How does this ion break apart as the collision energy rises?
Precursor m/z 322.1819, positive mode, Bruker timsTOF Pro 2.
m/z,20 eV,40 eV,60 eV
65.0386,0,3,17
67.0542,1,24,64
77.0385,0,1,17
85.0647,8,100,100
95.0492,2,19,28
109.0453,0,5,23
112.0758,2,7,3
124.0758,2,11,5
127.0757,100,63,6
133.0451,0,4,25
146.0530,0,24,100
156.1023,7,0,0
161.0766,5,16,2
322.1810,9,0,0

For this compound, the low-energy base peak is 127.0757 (C7H11O2+) and the high-energy base peak is 85.0647 (C5H9O+).
- Which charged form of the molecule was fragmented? [M+H]+
- Provide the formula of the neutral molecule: C18H24FNO3
- Elucidated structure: COCCC1(C(=O)NCC2CCOC2c2ccc(F)cc2)CC1
